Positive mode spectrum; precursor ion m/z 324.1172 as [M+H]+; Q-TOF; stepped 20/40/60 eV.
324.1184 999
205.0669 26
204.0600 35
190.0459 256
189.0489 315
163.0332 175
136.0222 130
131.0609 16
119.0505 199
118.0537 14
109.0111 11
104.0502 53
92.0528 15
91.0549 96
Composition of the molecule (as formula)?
C18H17N3OS
Assign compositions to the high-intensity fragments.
204.0600 C10H10N3S+, 190.0459 C9H8N3S+, 189.0489 C10H9N2S+, 163.0332 C8H7N2S+, 119.0505 C8H7O+, 104.0502 C7H6N+, 91.0549 C7H7+
How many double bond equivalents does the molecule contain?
12
Write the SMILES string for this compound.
c1(C)cccc(C(=O)NC(C)c2nc(-c3cccnc3)cs2)c1
Can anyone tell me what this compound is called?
3-methyl-N-{1-[4-(pyridin-3-yl)-1,3-thiazol-2-yl]ethyl}benzamide
